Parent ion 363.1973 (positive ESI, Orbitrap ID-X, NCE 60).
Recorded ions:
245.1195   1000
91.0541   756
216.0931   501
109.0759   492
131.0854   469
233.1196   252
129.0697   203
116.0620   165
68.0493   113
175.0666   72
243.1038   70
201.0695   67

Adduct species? [M+H]+. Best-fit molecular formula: C22H23FN4. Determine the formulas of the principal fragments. 245.1195 C13H14FN4+; 216.0931 C12H11FN3+; 91.0541 C7H7+. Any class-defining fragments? 91.0541 = benzyl/tropylium. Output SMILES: Cc1nc(Nc2ccc(F)cc2)nc(N2CCc3ccccc3C2C)c1C. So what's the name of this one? Revaprazan.
